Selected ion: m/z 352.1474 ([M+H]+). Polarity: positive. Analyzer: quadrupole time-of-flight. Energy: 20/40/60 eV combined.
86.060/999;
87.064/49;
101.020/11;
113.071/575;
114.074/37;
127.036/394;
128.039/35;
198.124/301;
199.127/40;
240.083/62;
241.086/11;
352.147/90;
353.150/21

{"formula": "C17H19F2N3O3", "fragments": "240.083 C12H12F2NO2+, 198.124 C9H16N3O2+, 127.036 C7H5F2+, 113.071 C5H9N2O+, 86.060 C4H8NO+", "rdbe": "9", "groups": "amide; benzene ring; morpholine; aryl fluoride", "smiles": "CC(C)c1nnc(C2COCCN2C(=O)Cc2ccc(F)cc2F)o1"}
